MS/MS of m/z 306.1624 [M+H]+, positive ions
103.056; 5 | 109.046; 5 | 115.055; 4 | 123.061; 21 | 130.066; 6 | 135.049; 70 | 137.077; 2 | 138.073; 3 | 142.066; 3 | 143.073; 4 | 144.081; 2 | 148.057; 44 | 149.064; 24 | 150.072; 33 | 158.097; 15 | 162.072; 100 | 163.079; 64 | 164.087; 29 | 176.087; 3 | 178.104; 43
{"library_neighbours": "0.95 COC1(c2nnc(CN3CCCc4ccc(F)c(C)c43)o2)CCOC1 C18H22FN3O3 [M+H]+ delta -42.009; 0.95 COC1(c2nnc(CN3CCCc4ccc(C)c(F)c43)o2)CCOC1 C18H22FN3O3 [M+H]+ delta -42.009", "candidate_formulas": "C17H24NO2P (+2.2 ppm), C7H22F2N7O2P (+3.5 ppm), C16H20FN3O2 (+3.8 ppm), C21H20FN (-9.4 ppm); 24 CHNOPSFCl formulas within 10 ppm", "formula": "C16H20FN3O2", "fragments": "163.079 C10H10FN+, 162.072 C10H9FN+, 135.049 C8H6FN+", "rdbe": "8", "smiles": "Cc1ccc(F)c2c1CCCN2CC(=O)N1CCNC(=O)C1", "instrument": "Bruker timsTOF Pro 2", "collision_energy": "60 eV"}
